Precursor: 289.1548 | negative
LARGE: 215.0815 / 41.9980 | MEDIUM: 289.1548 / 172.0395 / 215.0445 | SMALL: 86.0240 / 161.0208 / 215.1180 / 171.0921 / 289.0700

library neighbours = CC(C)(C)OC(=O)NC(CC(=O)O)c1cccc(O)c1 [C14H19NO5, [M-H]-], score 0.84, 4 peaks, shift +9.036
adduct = [M-H]-
neutral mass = 290.1630
formula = C16H22N2O3
fragments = 215.0815 C12H11N2O2-; 41.9980 CNO-
diagnostic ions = 41.9980 = cyanate
groups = alcohol; carbamate; benzene ring; indole
smiles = CC(C)(C)OC(=O)NC(CO)Cc1c[nH]c2ccccc12
name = Boc-d-tryptophanol
instrument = Orbitrap ID-X
collision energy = NCE 20%
